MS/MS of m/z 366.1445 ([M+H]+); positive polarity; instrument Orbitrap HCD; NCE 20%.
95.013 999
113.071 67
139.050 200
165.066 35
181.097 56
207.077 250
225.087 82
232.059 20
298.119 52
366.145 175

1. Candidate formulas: C17H23ClF3NO2 (+0.8 ppm), C20H19N3O4 (-0.9 ppm), C10H25F2N5O3S2 (+1.5 ppm); 40 CHNOPSFCl formulas within 5 ppm
2. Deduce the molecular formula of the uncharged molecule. C20H19N3O4
3. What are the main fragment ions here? 298.119 C16H16N3O3+, 207.077 C10H11N2O3+, 181.097 C9H13N2O2+, 165.066 C8H9N2O2+, 139.050 C6H7N2O2+, 113.071 C5H9N2O+, 95.013 C5H3O2+
4. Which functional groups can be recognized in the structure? amide, benzene ring, piperazine, furan
5. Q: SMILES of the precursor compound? Cc1ccc(-c2cc(C(=O)N3CCN(C(=O)c4ccco4)CC3)no2)cc1
